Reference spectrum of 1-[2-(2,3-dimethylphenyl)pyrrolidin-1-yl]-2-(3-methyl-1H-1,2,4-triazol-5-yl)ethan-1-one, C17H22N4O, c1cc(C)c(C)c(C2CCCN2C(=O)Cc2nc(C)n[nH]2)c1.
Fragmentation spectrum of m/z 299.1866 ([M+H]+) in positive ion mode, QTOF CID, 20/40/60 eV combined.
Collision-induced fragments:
91.0547 (8), 96.0562 (20), 105.0704 (12), 117.0705 (9), 119.0860 (13), 124.0511 (31), 129.0705 (33), 131.0860 (15), 144.0939 (28), 159.1174 (67), 299.1873 (100)
CCS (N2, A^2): 174.5
